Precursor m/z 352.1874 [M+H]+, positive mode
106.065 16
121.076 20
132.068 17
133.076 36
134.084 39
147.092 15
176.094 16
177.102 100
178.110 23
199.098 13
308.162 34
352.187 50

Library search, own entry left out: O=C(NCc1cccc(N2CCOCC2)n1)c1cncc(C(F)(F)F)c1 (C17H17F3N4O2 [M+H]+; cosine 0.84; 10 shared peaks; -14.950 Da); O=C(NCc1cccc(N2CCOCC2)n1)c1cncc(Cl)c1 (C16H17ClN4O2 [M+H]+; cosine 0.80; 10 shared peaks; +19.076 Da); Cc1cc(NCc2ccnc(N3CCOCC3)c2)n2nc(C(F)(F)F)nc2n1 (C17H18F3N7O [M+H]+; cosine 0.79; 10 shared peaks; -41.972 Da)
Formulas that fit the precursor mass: C17H31ClFNOS (+0.7 ppm), C23H23F2N (+0.8 ppm), C18H21N7O (-1.8 ppm), C12H26ClN7O3 (+4.4 ppm); 19 CHNOPSFCl formulas within 5 ppm
Elemental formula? C18H21N7O
What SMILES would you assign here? Cc1cnn(-c2cc(NCc3ccnc(N4CCOCC4)c3)ncn2)c1
Compound: 6-(4-methyl-1H-pyrazol-1-yl)-N-{[2-(morpholin-4-yl)pyridin-4-yl]methyl}pyrimidin-4-amine
Which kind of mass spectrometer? Orbitrap ID-X
Collision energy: 45% (normalized)
